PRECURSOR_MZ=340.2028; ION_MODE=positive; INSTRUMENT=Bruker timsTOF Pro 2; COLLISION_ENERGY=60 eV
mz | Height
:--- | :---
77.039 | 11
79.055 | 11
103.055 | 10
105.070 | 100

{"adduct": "[M+H]+", "formula": "C20H25N3O2", "smiles": "CNCC1CCN(C(=O)c2cccn(Cc3cccc(C)c3)c2=O)C1"}
